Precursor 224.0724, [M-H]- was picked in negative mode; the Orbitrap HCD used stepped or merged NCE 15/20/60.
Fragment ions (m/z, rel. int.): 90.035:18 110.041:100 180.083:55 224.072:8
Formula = C11H12FNO3
Smiles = CC(C)C(=O)Nc1cccc(F)c1C(=O)O
